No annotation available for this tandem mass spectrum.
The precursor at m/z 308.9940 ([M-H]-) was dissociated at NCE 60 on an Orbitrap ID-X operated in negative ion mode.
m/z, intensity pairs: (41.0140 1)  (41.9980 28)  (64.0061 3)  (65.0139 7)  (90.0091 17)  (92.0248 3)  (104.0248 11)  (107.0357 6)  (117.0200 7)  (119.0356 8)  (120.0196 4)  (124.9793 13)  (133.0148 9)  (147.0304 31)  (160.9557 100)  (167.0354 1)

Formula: C12H8Cl2N4O2
Smiles: C(=O)(COc1ccc(Cl)cc1Cl)Nc1[nH]ncc1C#N
